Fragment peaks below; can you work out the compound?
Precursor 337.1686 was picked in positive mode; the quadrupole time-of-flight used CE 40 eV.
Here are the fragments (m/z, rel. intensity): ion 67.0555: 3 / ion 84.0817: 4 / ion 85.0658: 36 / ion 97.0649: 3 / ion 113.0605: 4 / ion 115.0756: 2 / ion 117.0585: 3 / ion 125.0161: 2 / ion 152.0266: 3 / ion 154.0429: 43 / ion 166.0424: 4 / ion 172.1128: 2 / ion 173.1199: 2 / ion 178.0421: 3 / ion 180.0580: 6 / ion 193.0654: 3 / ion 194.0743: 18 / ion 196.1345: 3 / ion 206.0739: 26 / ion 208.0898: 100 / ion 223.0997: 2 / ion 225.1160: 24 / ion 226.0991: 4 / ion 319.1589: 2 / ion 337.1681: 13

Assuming [M+H]+, what neutral mass results? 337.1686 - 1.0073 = 336.1613 Da.
Elemental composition C18H25ClN2O2 (+2.6 ppm, RDBE 7), picked from 45 formulas within 10 ppm.
Working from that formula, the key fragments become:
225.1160 C12H18ClN2+, loss of C6H8O2
208.0898 C12H15ClN+, loss of C6H11NO2
206.0739 C12H13ClN+, loss of C6H13NO2
154.0429 C8H9ClN+, loss of C10H17NO2
85.0658 C5H9O+, loss of C13H17ClN2O
Pieces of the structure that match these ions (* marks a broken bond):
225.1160 *NCC1CCN(c2cc(Cl)ccc2C)C1
208.0898 *CC1CCN(c2cc(Cl)ccc2C)C1
206.0739 *CC1CCN(c2cc(Cl)ccc2C)C1
85.0658 *C1CCOCC1
Taken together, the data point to Cc1ccc(Cl)cc1N1CCC(CNC(=O)C2CCOCC2)C1 (C18H25ClN2O2).
Can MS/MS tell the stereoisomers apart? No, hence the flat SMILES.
